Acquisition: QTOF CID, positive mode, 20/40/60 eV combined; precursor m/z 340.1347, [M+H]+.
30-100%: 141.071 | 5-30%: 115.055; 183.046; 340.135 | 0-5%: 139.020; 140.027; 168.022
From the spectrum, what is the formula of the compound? C20H18FNO3. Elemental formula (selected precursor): C20H19FNO3+. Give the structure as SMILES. c1cc(OC)c(OC)c(C(=O)NCc2ccc3ccccc3c2)c1F.
